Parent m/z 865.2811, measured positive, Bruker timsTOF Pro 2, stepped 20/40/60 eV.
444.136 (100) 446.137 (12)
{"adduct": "[2M+Na]+", "formula": "C23H23N3O3S", "precursor_ion": "C46H46N6NaO6S2+"}
